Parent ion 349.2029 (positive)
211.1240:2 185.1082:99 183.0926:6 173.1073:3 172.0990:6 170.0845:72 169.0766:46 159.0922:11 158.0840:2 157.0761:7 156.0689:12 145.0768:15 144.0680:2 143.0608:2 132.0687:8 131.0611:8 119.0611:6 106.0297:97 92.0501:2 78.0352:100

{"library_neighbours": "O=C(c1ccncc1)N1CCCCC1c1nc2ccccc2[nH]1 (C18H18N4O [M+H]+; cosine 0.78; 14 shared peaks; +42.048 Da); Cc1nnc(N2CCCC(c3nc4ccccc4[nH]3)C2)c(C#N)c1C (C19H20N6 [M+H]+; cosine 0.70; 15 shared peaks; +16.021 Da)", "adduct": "[M+H]+", "formula": "C21H24N4O", "fragments": "185.1082 C12H13N2+, 170.0845 C11H10N2+, 169.0766 C11H9N2+, 106.0297 C6H4NO+, 78.0352 C5H4N+", "rdbe": "12", "smiles": "CC(C)n1c(C2CCCN(C(=O)c3cccnc3)C2)nc2ccccc21", "instrument": "Bruker timsTOF Pro 2", "collision_energy": "60 eV", "ccs": "185.8"}
